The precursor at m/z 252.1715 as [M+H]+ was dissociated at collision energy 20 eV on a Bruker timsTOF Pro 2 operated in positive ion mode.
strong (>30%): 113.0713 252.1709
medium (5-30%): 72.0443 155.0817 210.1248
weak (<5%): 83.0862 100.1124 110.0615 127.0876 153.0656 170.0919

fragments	210.1248 C10H16N3O2+, 170.0919 C7H12N3O2+, 155.0817 C7H11N2O2+, 113.0713 C5H9N2O+, 83.0862 C6H11+
formula	C13H21N3O2
rdbe	5
smiles	C=CCC(CC)NC(=O)Nc1c(CC)noc1C
